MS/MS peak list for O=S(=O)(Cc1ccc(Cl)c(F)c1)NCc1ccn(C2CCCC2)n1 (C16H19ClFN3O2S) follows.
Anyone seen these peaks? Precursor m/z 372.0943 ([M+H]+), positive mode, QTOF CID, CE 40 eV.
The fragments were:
143.0064,100 "C7H5ClF+"
81.0457,80
149.1079,61
83.0615,4 "C4H7N2+"
223.0438,3
107.0299,2 "C7H4F+"
CCS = 183.7
